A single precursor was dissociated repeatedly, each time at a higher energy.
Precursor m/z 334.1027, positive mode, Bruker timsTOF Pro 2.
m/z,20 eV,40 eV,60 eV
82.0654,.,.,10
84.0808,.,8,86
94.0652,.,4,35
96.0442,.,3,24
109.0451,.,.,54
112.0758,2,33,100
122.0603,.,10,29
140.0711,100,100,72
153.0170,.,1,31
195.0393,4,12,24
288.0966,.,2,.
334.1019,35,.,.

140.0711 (C7H10NO2+) dominates at low energy and 112.0758 (C6H10NO+) at high energy.
{"adduct": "[M+H]+", "fragments": "195.0393 C9H8FN2S+; 140.0711 C7H10NO2+; 122.0603 C7H8NO+; 112.0758 C6H10NO+; 109.0451 C7H6F+; 96.0442 C5H6NO+; 94.0652 C6H8N+; 84.0808 C5H10N+", "formula": "C16H16FN3O2S", "smiles": "CN1CCC(C(=O)Nc2ncc(-c3cccc(F)c3)s2)CC1=O"}
